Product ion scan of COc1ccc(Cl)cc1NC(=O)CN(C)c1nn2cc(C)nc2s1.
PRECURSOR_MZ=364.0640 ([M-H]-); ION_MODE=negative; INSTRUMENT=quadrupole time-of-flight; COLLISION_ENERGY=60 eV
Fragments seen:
**s [>30%]** 167.986 [C7H3ClNO2-],132.009 [C7H2NO2-],112.010
**m [5-30%]** 167.002,140.999,132.014,119.037,113.018,111.003
**w [<5%]** 141.007,76.019
CCS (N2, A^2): 186.4
